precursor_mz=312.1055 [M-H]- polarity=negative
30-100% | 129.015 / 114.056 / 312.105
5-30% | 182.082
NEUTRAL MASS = 313.1126
CANDIDATE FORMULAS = C13H20ClN5S (-0.1 ppm), C15H17F2NO4 (+0.7 ppm), C10H21ClFN5OS (-3.7 ppm), C10H17F6NO3 (+4.8 ppm), C15H21Cl2N3 (+4.9 ppm); 40 CHNOPSFCl formulas within 10 ppm
FORMULA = C15H17F2NO4
SMILES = O=C(O)C1CCCN1C(=O)CCCOc1ccc(F)cc1F
INSTRUMENT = Bruker timsTOF Pro 2
COLLISION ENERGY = 20 eV
CCS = 170.2
